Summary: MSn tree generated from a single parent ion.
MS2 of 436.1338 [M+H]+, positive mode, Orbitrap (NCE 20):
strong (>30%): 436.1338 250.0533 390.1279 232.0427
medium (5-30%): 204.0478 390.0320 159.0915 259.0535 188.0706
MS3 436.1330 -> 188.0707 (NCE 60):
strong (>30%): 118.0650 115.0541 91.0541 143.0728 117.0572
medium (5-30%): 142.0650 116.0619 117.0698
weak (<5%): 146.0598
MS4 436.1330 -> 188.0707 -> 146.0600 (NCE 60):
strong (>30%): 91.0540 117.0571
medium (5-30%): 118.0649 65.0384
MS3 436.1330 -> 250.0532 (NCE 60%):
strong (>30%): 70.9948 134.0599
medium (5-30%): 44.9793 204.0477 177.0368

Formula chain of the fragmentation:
C23H22N3O4S+ -(C12H12N2O2S)-> C11H10NO2+ -(C2H2O)-> C9H8NO+
FORMULA: C23H21N3O4S
SMILES: c1cc(-c2nc(CC(=O)NC(Cc3c[nH]c4ccccc34)C(=O)O)cs2)ccc1OC
